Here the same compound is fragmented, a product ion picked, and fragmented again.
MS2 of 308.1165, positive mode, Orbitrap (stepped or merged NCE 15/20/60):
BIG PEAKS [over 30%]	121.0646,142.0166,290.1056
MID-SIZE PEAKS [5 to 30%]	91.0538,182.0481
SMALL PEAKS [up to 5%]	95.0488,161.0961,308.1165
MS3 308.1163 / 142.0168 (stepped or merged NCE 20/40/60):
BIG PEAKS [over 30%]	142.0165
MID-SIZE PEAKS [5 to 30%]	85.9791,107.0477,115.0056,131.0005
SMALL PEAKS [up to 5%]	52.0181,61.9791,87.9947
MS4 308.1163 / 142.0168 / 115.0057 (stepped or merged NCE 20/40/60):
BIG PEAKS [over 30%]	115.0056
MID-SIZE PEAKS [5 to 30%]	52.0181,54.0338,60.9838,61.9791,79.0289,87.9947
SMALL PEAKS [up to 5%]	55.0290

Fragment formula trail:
C15H19ClN3O2+, minus C10H14O2 gives C5H5ClN3+, minus CHN gives C4H4ClN2+
adduct	[M+H]+
formula	C15H18ClN3O2
smiles	O(C)c1ccc(CC(C)(O)CNc2ncc(Cl)cn2)cc1
